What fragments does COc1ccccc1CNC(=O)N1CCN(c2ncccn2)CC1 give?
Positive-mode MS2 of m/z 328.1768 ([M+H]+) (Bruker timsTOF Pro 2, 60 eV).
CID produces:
65.039 5
78.034 3
79.029 7
80.050 9
91.055 100
93.070 3
95.061 12
96.057 7
121.065 4
122.072 57
148.087 7
149.082 3
Collision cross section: 179.2
